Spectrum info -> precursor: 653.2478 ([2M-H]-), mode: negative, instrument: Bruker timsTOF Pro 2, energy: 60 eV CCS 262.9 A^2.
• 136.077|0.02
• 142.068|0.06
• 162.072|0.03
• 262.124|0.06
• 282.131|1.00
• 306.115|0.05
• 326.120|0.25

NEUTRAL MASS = 327.1282
FORMULA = C16H19F2NO4
RDBE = 7
SMILES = COCc1cc(NC(=O)C2CCC(F)(F)CC2)cc(C(=O)O)c1
